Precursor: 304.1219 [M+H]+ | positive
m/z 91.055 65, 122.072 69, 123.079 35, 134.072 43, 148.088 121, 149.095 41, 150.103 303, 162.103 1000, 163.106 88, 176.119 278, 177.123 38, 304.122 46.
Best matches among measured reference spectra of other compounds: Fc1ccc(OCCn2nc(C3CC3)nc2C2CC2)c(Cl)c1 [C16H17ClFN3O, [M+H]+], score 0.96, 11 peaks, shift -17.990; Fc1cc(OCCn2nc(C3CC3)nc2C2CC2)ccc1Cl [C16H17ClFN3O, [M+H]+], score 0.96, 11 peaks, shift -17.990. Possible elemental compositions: C13H21NO5S (+1.9 ppm), C16H18ClN3O (+2.6 ppm), C11H18FN5O2S (-6.3 ppm), C11H20F3NO3S (+10.0 ppm); 36 CHNOPSFCl formulas within 10 ppm. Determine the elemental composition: C16H18ClN3O. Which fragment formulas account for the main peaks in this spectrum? 176.119 C10H14N3+, 162.103 C9H12N3+, 150.103 C8H12N3+. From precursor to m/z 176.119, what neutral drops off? C6H5ClO. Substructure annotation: benzene ring, aryl chloride. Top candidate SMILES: Clc1ccccc1OCCn1nc(C2CC2)nc1C1CC1. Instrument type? Bruker timsTOF Pro 2. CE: 40 eV. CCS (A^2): 169.3.
